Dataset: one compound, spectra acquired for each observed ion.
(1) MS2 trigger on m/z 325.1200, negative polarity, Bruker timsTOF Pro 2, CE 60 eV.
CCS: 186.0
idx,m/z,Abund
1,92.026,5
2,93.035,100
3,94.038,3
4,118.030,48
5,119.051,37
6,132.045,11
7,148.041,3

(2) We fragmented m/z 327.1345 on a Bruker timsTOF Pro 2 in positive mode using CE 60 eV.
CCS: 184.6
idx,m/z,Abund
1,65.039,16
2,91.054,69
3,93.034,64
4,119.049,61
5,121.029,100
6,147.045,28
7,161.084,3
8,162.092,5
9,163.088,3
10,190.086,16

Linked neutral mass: 326.1273 from 325.1200 as [M-H]-, 326.1272 from 327.1345 as [M+H]+
Formula: C18H18N2O4
Fragments: from the [M+H]+ precursor, 147.045 C9H7O2+, 121.029 C7H5O2+, 119.049 C8H7O+, 93.034 C6H5O+, 91.054 C7H7+
Smiles: O=C(NCCNC(=O)c1ccc2c(c1)COC2)c1ccc(O)cc1
Name: N-{2-[(1,3-dihydro-2-benzofuran-5-yl)formamido]ethyl}-4-hydroxybenzamide
